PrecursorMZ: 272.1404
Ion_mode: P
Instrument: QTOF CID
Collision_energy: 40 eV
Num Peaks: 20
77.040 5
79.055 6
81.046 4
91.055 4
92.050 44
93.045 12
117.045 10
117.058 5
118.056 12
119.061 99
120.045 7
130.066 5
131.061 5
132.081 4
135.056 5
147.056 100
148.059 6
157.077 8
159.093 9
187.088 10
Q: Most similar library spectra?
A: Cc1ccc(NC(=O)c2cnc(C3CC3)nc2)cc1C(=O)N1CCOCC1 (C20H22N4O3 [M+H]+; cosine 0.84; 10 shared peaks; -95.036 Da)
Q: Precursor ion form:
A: [M+H]+
Q: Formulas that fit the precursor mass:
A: C8H17N9S (+1.3 ppm), C15H17N3O2 (+3.9 ppm), C10H17F4N3O (+8.7 ppm); 19 CHNOPSFCl formulas within 10 ppm
Q: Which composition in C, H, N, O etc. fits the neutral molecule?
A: C15H17N3O2
Q: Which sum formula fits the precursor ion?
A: C15H18N3O2+
Q: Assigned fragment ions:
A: 147.056 C8H7N2O+, 119.061 C7H7N2+, 117.045 C7H5N2+, 93.045 C5H5N2+, 92.050 C6H6N+
Q: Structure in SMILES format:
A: C=CCN(CC=C)C(=O)Cn1ccc(-c2ccco2)n1
